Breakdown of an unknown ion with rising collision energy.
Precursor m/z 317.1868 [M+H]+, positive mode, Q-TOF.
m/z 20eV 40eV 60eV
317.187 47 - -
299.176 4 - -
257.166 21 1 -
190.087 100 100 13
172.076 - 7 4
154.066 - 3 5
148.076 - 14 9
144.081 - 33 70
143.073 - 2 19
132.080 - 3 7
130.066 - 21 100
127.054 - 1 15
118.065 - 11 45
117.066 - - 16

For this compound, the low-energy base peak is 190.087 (C11H12NO2+) and the high-energy base peak is 130.066 (C9H8N+).
fragments	257.166 C16H21N2O+; 190.087 C11H12NO2+; 148.076 C9H10NO+; 144.081 C10H10N+; 143.073 C10H9N+; 130.066 C9H8N+; 127.054 C10H7+; 118.065 C8H8N+
formula	C18H24N2O3
smiles	CC1CCN(C(=O)CN2CC(CC(=O)O)c3ccccc32)CC1
